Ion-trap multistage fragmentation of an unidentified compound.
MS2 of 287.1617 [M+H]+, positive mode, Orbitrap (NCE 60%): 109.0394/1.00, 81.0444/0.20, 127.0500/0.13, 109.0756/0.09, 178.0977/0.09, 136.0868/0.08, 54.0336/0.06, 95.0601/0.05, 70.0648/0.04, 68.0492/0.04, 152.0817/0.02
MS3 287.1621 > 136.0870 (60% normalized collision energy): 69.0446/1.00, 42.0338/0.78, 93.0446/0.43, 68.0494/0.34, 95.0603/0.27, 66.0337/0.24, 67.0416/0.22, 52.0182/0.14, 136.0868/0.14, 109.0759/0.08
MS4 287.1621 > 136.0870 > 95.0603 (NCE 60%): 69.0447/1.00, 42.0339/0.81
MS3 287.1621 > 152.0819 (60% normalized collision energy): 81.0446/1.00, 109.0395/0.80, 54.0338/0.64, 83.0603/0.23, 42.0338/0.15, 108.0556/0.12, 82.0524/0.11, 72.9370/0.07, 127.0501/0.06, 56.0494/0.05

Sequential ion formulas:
C14H19N6O+ -(C7H9N3O)-> C7H10N3+ -(C2H3N)-> C5H7N2+
C14H19N6O+ -(C7H9N3)-> C7H10N3O+
formula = C14H18N6O
smiles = Cc1nccc(N2CCN(C(=O)c3cncn3C)CC2)n1
